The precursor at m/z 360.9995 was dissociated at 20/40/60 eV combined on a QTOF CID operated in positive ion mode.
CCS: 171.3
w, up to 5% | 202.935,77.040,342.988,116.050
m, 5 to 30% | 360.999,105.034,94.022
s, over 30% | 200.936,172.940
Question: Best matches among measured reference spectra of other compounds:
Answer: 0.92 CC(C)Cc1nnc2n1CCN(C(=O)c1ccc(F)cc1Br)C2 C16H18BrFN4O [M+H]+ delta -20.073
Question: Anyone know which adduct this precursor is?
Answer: [M+H]+
Question: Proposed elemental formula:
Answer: C16H10BrFN2O2
Question: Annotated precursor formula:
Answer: C16H11BrFN2O2+
Question: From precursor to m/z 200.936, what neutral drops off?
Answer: C9H8N2O
Question: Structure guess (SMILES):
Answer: c1ccc(-c2cc(NC(=O)c3cc(F)ccc3Br)no2)cc1
